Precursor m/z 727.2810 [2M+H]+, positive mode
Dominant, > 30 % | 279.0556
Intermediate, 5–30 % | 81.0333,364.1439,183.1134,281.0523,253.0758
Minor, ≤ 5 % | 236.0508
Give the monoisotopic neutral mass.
363.1365
Provide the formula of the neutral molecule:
C16H21N5O3S
Interpreted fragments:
364.1439 C16H22N5O3S+; 81.0333 C5H5O+
Putative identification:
1-cyclopentyl-3-[2-({4-[(furan-2-yl)methyl]-4H-1,2,4-triazol-3-yl}sulfanyl)propanoyl]urea
Structure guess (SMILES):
CC(Sc1nncn1Cc1ccco1)C(=O)NC(=O)NC1CCCC1
MS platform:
Bruker timsTOF Pro 2
Which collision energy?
40 eV
Collision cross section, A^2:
265.6
